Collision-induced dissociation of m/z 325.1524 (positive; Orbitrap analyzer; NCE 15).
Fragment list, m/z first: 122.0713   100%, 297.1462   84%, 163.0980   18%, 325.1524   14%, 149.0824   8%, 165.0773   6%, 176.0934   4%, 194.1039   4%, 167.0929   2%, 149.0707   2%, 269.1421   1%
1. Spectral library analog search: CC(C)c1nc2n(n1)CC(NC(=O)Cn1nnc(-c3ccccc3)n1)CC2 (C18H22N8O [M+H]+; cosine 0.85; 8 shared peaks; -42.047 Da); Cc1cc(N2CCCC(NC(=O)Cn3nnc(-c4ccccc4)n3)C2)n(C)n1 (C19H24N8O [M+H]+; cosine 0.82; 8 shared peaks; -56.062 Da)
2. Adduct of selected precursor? [M+H]+
3. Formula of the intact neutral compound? C15H16N8O
4. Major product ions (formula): 176.0934 C8H10N5+, 165.0773 C7H9N4O+, 163.0980 C8H11N4+, 149.0824 C7H9N4+, 122.0713 C6H8N3+
5. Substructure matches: amide; benzene ring
6. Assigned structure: O=C(Cn1nnc(-c2ccccc2)n1)NC1CCc2ncnn2C1
